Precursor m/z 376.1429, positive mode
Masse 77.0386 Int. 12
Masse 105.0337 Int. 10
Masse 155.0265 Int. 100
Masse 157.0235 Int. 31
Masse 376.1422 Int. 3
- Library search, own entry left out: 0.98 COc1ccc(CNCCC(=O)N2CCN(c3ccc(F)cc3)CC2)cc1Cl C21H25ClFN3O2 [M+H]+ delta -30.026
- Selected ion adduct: [M+H]+
- Computed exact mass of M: 375.1350
- Predicted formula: C19H22ClN3O3
- SMILES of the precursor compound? COc1ccc(CN(C)CC(=O)Nc2ccc(NC(C)=O)cc2)cc1Cl
- Library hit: 2-{[(3-chloro-4-methoxyphenyl)methyl](methyl)amino}-N-(4-acetamidophenyl)acetamide
- Instrument: Bruker timsTOF Pro 2
- CE: stepped 20/40/60 eV
- Collision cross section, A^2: 193.7
